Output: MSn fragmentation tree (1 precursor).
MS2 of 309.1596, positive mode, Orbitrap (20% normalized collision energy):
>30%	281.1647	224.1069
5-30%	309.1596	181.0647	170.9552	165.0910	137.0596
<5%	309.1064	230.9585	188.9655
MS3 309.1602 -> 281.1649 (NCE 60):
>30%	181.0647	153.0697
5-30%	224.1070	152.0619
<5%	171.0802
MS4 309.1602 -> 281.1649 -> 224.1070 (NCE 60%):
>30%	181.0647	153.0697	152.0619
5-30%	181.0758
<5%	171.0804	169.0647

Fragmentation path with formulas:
C19H21N2O2+ -(CO)-> C18H21N2O+ -(C3H7N)-> C15H14NO+
adduct	[M+H]+
formula	C19H20N2O2
smiles	c1ccccc1-c1ccc(C(=O)N2CCNC(=O)C2CC)cc1
